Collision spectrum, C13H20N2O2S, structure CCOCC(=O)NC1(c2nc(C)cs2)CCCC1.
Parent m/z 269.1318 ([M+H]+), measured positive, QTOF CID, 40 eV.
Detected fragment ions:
```text
1) 168.066|6
2) 166.069|100 (C9H12NS+)
3) 164.053|7 (C9H10NS+)
4) 151.045|5 (C8H9NS+)
5) 150.038|2 (C8H8NS+)
6) 138.038|11 (C7H8NS+)
7) 137.030|5 (C7H7NS+)
8) 132.081|3 (C9H10N+)
9) 112.022|9 (C5H6NS+)
10) 100.022|36 (C4H6NS+)
11) 73.011|3
12) 67.054|3 (C5H7+)
```
